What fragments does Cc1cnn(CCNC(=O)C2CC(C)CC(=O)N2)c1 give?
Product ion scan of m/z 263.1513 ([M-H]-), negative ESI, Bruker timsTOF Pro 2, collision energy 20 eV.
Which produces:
strong (>30%): 263.1524 81.0465 181.0981
weak (<5%): 155.0824
